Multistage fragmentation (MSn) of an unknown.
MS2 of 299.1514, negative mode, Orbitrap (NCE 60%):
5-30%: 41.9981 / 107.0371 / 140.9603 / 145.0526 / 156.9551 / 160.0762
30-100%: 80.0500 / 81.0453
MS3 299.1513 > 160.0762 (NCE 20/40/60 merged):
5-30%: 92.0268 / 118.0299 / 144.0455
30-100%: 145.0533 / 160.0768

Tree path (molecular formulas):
C16H19N4O2- -(C6H9N3O)-> C10H10NO-
Which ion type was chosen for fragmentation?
[M-H]-
Neutral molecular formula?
C16H20N4O2
Tentative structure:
COc1cccc(N2CCN(C(=O)c3[nH]ncc3C)CC2)c1
